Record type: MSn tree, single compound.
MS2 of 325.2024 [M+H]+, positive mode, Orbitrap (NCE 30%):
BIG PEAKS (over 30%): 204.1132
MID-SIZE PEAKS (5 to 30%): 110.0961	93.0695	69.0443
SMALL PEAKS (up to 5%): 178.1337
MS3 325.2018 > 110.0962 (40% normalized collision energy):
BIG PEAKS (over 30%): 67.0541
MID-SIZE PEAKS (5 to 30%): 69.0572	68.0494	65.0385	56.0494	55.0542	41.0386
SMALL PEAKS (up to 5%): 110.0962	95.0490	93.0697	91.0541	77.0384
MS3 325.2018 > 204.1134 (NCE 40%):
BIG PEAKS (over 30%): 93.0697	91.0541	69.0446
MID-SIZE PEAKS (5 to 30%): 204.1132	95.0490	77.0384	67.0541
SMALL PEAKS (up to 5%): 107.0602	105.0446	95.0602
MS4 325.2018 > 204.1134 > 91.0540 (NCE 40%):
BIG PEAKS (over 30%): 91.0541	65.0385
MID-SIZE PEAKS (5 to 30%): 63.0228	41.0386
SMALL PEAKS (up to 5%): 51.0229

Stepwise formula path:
C19H25N4O+ -(C12H13N3O)-> C7H12N+
C19H25N4O+ -(C8H11N)-> C11H14N3O+ -(C4H7N3O)-> C7H7+
FORMULA: C19H24N4O
SMILES: Cc1ccc(NC(=O)N2C3CCC2CC(n2cccn2)C3)cc1C
